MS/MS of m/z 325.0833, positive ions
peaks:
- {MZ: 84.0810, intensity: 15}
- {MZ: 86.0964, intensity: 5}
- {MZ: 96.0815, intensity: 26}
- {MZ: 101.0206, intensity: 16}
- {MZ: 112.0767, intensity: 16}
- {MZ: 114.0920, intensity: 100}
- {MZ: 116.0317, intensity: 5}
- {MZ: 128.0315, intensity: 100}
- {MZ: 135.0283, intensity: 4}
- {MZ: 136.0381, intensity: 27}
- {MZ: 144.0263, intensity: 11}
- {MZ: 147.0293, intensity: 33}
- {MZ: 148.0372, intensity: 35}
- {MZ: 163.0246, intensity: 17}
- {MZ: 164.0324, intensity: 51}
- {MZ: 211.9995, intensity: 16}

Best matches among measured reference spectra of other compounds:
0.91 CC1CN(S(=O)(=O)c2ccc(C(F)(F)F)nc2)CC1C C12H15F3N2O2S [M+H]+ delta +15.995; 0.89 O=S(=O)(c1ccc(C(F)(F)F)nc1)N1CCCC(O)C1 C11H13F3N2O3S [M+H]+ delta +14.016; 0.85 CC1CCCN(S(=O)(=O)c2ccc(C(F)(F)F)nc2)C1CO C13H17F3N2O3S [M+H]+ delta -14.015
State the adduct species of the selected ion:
[M+H]+
Monoisotopic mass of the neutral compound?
324.0755
Suggest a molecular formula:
C12H15F3N2O3S
Fragment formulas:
148.0372 C6H5F3N+; 114.0920 C6H12NO+; 96.0815 C6H10N+
Structure, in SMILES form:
CC1CN(S(=O)(=O)c2ccc(C(F)(F)F)nc2)C(C)CO1
Instrument:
Bruker timsTOF Pro 2
Which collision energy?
40 eV
Collision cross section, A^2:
166.3
